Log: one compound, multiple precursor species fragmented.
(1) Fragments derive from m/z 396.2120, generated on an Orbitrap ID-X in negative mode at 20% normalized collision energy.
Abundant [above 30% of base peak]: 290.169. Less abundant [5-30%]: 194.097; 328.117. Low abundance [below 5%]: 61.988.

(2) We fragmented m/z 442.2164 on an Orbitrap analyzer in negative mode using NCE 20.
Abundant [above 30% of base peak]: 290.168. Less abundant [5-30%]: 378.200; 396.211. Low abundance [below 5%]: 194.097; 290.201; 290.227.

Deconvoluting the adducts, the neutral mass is 397.2193 from 396.2120 as [M-H]-; 397.2182 from 442.2164 as [M+HCOO]-.
{"formula": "C23H31N3OS", "fragments": "from the [M+HCOO]- precursor, 396.211 C23H30N3OS-, 378.200 C23H28N3S-, 290.168 C16H24N3S-", "smiles": "CN(C)C1CCCCC1NC(=S)NC(c1ccccc1)C(O)c1ccccc1"}
